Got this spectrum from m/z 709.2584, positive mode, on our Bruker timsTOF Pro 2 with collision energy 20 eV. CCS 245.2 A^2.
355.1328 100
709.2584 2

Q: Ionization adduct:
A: [2M+H]+
Q: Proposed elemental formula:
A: C16H22N2O5S
Q: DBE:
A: 7
